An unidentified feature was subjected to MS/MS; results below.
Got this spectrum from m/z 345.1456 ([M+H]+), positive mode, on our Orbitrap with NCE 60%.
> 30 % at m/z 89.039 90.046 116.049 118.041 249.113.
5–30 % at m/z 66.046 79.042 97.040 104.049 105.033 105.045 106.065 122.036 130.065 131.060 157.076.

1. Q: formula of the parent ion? C19H17N6O+
2. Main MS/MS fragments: 249.113 C15H13N4+, 157.076 C10H9N2+, 118.041 C8H6O+, 116.049 C8H6N+, 106.065 C7H8N+, 90.046 C7H6+, 89.039 C7H5+, 79.042 C5H5N+
3. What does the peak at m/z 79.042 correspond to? C5H5N+
4. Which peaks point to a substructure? 105.033 = benzoyl
5. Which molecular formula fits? C19H16N6O
6. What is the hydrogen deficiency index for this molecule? 15
7. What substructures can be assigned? amide; benzene ring; pyridine; pyrazole
8. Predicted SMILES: O=C(Nc1cc(-c2ccncc2)[nH]n1)c1ccc(Cn2cccn2)cc1
